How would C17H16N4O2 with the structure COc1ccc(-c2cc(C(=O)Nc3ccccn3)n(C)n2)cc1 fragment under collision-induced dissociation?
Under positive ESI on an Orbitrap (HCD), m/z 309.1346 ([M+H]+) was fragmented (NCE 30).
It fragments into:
78.0338	4 C5H4N+
96.0443	12
121.0395	64 C6H5N2O+
187.0867	4 C11H11N2O+
189.1022	100 C11H13N2O+
215.0817	58 C12H11N2O2+
291.1243	51 C17H15N4O+
309.1346	55 C17H17N4O2+
